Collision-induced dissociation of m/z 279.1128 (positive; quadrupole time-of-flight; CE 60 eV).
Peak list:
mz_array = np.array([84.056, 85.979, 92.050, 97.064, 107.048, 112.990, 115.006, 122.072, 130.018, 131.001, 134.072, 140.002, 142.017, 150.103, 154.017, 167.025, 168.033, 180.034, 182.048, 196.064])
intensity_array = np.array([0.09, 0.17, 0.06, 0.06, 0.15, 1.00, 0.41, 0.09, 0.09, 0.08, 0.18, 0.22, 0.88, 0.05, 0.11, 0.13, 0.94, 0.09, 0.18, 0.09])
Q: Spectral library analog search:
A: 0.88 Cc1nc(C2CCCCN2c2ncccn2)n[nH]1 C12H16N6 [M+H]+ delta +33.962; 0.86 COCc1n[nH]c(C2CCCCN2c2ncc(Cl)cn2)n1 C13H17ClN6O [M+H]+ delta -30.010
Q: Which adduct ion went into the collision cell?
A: [M+H]+
Q: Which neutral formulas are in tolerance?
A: C12H15ClN6 (+3.1 ppm), C6H17ClF2N6O2 (-5.2 ppm), C10H11FN8O (+5.5 ppm); 28 CHNOPSFCl formulas within 10 ppm
Q: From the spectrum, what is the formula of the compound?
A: C12H15ClN6
Q: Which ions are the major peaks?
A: 168.033 C7H7ClN3+, 142.017 C5H5ClN3+, 112.990 C4H2ClN2+
Q: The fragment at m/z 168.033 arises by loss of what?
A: C5H9N3
Q: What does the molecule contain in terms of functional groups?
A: piperidine; pyrimidine; aryl chloride
Q: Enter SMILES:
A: Cc1nc(C2CCCCN2c2ncc(Cl)cn2)n[nH]1
